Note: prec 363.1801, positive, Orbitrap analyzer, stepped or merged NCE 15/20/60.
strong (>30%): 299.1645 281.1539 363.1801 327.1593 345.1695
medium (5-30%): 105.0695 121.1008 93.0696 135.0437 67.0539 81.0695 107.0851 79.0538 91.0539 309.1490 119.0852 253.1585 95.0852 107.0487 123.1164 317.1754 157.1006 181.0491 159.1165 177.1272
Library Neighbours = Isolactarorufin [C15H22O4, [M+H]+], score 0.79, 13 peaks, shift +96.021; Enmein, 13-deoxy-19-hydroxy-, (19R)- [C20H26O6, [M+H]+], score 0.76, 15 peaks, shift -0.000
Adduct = [M+H]+
Neutral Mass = 362.1729
Candidate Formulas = C20H26O6 (-0.3 ppm), C12H28ClFN4O5 (-1.1 ppm), C11H20F2N10O2 (-2.9 ppm), C15H26F4O5 (+3.3 ppm), C17H18N10 (+3.4 ppm); 35 CHNOPSFCl formulas within 5 ppm
Formula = C20H26O6
Class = Lipids and lipid-like molecules > Prenol lipids
Np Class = Terpenoids / Diterpenoids
Smiles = C=C1C(=O)C23CC1CC(O)C2C12COC(O)C1C(C)(C)CCC2OC3=O
Name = Nodosin
Reported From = Isodon sculponeatus, Isodon japonicus, Isodon nervosus, among others
